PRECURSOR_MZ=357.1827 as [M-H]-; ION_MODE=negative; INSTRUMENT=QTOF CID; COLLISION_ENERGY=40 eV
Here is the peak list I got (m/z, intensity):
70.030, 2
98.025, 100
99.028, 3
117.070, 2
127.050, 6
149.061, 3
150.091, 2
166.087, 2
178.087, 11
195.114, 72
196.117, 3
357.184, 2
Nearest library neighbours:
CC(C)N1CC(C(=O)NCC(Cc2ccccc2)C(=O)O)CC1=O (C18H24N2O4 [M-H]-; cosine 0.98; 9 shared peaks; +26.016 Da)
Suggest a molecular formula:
C20H26N2O4
Give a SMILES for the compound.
O=C(O)C(CNC(=O)C1CC(=O)N(C2CCCC2)C1)Cc1ccccc1
